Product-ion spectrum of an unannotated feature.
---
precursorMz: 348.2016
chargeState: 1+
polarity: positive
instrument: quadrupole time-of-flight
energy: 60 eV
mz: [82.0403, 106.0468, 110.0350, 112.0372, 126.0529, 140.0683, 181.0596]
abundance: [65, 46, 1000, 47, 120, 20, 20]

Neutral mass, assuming [M+H]+: 348.2016 - 1.0073 = 347.1943 Da.
There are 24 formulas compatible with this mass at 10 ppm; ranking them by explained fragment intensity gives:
C11H26N9O2P -1.1 ppm, 100%
C15H24F3N5O +3.0 ppm, 100%
C17H25N5O3 -4.1 ppm, 100%
C12H25N7O5 +7.5 ppm, 98%
Explained-intensity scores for C15H24F3N5O and C17H25N5O3 are indistinguishable; the molecular formula is C15H24F3N5O (+3.0 ppm, RDBE 5).
Fragment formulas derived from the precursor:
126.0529 C4H7F3N+, loss of C11H18N4O
112.0372 C3H5F3N+, loss of C12H20N4O
110.0350 C4H4N3O+, loss of C11H21F3N2
106.0468 C4H6F2N+, loss of C11H19FN4O
82.0403 C3H4N3+, loss of C12H21F3N2O
The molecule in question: 6-methyl-N-[1-(propan-2-yl)-1H-pyrazol-4-yl]-4-(2,2,2-trifluoroethyl)-1,4-diazepane-1-carboxamide (C15H24F3N5O), SMILES CC1CN(CC(F)(F)F)CCN(C(=O)Nc2cnn(C(C)C)c2)C1.
